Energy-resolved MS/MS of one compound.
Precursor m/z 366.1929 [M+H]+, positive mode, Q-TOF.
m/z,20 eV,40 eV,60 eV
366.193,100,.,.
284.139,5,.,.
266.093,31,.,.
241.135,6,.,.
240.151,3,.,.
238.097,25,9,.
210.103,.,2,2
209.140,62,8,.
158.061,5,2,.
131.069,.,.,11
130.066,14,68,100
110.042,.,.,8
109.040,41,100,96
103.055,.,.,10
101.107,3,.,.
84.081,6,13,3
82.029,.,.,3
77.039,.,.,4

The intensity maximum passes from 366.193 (C20H24N5O2+) at low energy to 130.066 (C9H8N+) at high energy.
Major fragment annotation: 238.097 C14H12N3O+; 209.140 C10H17N4O+; 130.066 C9H8N+; 109.040 C5H5N2O+; 84.081 C5H10N+
MolecularFormula: C20H23N5O2
Compound: N-{1-[2-(1H-indol-3-yl)acetyl]piperidin-4-yl}-1-methyl-1H-pyrazole-4-carboxamide
Compound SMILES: Cn1cc(C(=O)NC2CCN(C(=O)Cc3c[nH]c4ccccc34)CC2)cn1
